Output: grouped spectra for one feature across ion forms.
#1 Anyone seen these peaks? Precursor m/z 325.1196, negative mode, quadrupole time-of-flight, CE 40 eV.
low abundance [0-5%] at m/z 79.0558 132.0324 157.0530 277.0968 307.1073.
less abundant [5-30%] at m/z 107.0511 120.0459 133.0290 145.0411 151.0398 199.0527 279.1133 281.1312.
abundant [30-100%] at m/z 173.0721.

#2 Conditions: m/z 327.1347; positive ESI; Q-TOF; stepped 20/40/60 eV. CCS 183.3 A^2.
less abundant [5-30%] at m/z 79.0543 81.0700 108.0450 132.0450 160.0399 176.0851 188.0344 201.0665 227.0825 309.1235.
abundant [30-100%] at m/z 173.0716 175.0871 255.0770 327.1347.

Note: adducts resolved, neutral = 326.1269 from 325.1196 as [M-H]-, 326.1274 from 327.1347 as [M+H]+.
formula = C18H18N2O4
fragments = from the [M+H]+ precursor, 309.1235 C18H17N2O3+, 255.0770 C14H11N2O3+, 201.0665 C11H9N2O2+, 175.0871 C10H11N2O+, 173.0716 C10H9N2O+
smiles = O=C(O)C1CC=CCC1C(=O)Nc1ccc2oc(C3CC3)nc2c1
